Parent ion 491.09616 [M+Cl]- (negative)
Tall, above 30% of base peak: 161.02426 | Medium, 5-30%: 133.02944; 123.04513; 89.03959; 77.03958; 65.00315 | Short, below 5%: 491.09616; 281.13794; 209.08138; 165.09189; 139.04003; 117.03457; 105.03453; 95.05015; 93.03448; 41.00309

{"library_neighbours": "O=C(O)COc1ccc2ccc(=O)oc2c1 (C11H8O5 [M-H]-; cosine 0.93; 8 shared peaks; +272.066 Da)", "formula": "C20H24O12", "class": "Coumarins and derivatives / Coumarin glycosides", "np_class": "Shikimates and Phenylpropanoids; Coumarins", "smiles": "c1cc2ccc(OC3OC(COC4OCC(O)C(O)C4O)C(O)C(O)C3O)cc2oc1=O", "instrument": "Orbitrap ID-X, MSn scans merged into one pseudo-MS2", "collision_energy": "stepped or merged NCE 20/30/40/60"}
